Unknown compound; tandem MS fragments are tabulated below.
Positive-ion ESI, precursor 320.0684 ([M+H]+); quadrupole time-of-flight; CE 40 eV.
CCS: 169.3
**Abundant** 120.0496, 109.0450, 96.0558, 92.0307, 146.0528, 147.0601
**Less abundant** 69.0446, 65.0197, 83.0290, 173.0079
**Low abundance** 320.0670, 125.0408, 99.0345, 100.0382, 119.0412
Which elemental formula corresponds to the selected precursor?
C12H13F3N3O2S+
Assign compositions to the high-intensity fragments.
173.0079 C7H6FO2S+; 146.0528 C5H6F2N3+; 109.0450 C7H6F+; 96.0558 C4H6N3+; 69.0446 C3H5N2+; 65.0197 C2H3F2+
The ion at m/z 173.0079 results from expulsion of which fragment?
C5H7F2N3
Peaks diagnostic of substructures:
109.0450 = fluorobenzyl
Best-fit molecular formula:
C12H12F3N3O2S
Rings/DBs:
7
What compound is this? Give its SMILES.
Cc1cc(F)ccc1S(=O)(=O)Nc1cnn(CC(F)F)c1
Compound:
N-[1-(2,2-difluoroethyl)-1H-pyrazol-4-yl]-4-fluoro-2-methylbenzene-1-sulfonamide
